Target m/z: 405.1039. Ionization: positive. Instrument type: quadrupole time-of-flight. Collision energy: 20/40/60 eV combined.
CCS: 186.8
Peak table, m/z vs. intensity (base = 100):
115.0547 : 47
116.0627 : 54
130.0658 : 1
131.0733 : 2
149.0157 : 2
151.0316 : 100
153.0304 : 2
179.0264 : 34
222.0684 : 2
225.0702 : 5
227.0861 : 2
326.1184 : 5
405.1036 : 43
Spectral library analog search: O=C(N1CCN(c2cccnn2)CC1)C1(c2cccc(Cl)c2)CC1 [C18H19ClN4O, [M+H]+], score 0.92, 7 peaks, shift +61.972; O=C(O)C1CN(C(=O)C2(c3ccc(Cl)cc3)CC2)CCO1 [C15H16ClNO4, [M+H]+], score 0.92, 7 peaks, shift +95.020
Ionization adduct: [M+H]+
Formula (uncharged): C20H21ClN2O3S
Which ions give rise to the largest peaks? 179.0264 C10H8ClO+; 151.0316 C9H8Cl+; 116.0627 C9H8+; 115.0547 C9H7+
Structure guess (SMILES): c1(Cl)cccc(C2(C(=O)N3CCN(S(C)(=O)=O)c4ccccc4C3)CC2)c1
Name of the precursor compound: 4-[1-(3-chlorophenyl)cyclopropanecarbonyl]-1-methanesulfonyl-2,3,4,5-tetrahydro-1H-1,4-benzodiazepine
